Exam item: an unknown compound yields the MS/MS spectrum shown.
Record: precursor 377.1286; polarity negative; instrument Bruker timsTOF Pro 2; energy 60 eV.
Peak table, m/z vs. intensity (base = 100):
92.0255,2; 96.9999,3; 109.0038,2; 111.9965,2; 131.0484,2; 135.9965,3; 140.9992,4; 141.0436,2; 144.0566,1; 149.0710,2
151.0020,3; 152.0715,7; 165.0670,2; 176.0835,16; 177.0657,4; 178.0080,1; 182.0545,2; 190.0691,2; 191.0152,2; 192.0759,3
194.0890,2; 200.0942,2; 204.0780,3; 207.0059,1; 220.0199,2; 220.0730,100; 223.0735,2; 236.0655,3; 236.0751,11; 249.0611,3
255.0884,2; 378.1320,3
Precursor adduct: [M-H]-. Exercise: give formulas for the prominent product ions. 177.0657 C9H9N2O2-, 152.0715 C8H10NO2-. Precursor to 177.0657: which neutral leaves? C8H12N2O2S. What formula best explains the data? C17H22N4O4S. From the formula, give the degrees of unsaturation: 9. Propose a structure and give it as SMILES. O=C(Nc1nc(CN2CCOCC2)cs1)c1coc(C2CCOCC2)n1.
